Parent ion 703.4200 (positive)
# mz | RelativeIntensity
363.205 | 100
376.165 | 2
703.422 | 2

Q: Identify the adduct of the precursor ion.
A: [2M+Na]+
Q: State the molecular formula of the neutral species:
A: C21H28N2O2
Q: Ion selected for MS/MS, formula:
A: C42H56N4NaO4+
Q: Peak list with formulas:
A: 363.205 C21H28N2NaO2+
Q: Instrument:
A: Bruker timsTOF Pro 2
Q: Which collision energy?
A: 20/40/60 eV combined
Q: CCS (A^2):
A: 261.6
